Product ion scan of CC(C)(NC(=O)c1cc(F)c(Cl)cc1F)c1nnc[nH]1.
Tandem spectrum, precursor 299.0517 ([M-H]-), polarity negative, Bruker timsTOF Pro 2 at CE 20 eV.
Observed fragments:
- 299.0503:9 C12H10ClF2N4O-
- 279.0459:100 C12H9ClFN4O-
- 252.0345:30 C11H8ClFN3O-
- 222.9956:38
- 196.0080:4
- 189.9880:13 C7H3ClF2NO-
- 168.9967:7
- 108.0569:69 C5H6N3-
CCS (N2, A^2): 165.4
